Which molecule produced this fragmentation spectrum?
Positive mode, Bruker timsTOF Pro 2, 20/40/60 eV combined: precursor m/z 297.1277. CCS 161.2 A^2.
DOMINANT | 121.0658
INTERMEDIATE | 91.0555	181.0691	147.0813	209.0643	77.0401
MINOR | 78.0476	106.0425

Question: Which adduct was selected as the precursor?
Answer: [M+H]+
Question: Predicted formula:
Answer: C14H20N2O3S
Question: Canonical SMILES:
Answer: CCNC(=O)NC(=O)C(C)SCc1cccc(OC)c1
Question: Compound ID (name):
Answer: 3-ethyl-1-(2-{[(3-methoxyphenyl)methyl]sulfanyl}propanoyl)urea
